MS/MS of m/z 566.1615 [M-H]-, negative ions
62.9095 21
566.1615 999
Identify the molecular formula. C28H30ClN5O4S. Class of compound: Benzenoids > Benzene and substituted derivatives > Sulfanilides. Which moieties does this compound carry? amide, lactam, tertiary amine, aniline nitrogen, sulfonamide, benzene ring, piperazine. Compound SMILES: C(=O)(c1c(C)[nH]c(C=C2C(=O)Nc3ccc(S(=O)(=O)N(C)c4cccc(Cl)c4)cc32)c1C)N1CCN(C)CC1. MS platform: Orbitrap ID-X. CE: NCE 20%.
